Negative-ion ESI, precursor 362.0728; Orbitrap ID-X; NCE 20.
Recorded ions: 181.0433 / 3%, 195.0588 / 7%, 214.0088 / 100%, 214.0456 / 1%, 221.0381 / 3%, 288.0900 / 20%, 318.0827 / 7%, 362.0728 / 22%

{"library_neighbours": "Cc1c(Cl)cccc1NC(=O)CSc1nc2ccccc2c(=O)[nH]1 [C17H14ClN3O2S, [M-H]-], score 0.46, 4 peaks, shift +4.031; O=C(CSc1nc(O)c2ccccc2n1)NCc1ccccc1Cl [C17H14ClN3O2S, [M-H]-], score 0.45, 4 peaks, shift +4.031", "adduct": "[M-H]-", "candidate_formulas": "C14H16ClF2N3O4 (+0.9 ppm), C26H9N3 (+1.2 ppm), C15H11F6N3O (-1.5 ppm), C17H18ClN3O2S (-2.1 ppm), C12H12F3N5O5 (+2.8 ppm); 57 CHNOPSFCl formulas within 5 ppm", "formula": "C17H18ClN3O2S", "smiles": "Cc1c(Cl)cccc1NC(=O)CSc1nc(=O)[nH]c2c1CCCC2"}
